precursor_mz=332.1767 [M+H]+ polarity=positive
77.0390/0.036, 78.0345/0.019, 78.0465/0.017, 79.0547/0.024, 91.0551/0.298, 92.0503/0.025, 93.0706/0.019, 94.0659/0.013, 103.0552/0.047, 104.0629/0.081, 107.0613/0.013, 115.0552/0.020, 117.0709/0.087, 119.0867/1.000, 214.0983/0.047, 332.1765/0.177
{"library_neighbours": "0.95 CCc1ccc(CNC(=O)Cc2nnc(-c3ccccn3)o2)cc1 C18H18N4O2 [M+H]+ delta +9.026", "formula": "C21H21N3O", "smiles": "CCc1ccc(CN(Cc2cccnc2)C(=O)c2ccccn2)cc1", "instrument": "Bruker timsTOF Pro 2", "collision_energy": "20/40/60 eV combined", "ccs": "181.4"}
